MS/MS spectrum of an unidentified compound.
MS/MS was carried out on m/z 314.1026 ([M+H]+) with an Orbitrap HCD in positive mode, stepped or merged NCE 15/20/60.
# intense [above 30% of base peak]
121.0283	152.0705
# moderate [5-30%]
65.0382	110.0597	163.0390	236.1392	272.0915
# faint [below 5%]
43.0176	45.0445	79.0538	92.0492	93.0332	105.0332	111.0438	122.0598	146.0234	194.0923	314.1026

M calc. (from [M+H]+): 314.1026 - 1.0073 = 313.0953 Da
Mass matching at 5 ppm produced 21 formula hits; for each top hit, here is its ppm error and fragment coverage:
C17H15NO5 +1.0 ppm, 91%
C10H15N7O3S -1.2 ppm, 91%
C14H16FNO6 -2.7 ppm, 91%
C12H16ClN5O3 +3.7 ppm, 91%
C11H16N5O4P +4.3 ppm, 91%
Rather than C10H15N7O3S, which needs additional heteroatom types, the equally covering C17H15NO5 is selected (+1.0 ppm, RDBE 11).
Working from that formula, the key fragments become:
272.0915 C15H14NO4+, loss of ketene (C2H2O)
152.0705 C8H10NO2+, loss of C9H6O3
121.0283 C7H5O2+, loss of C10H11NO3
110.0597 C6H8NO+, loss of C11H8O4
65.0382 C5H5+, loss of C12H11NO5
Explained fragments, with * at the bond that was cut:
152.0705 *Oc1ccc(NC(C)=O)cc1
110.0597 *Nc1ccc(O*)cc1
Which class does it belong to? Phenylpropanoids and polyketides > Depsides and depsidones
Record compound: Benorilate [C17H15NO5] CC(=O)Nc1ccc(OC(=O)c2ccccc2OC(C)=O)cc1
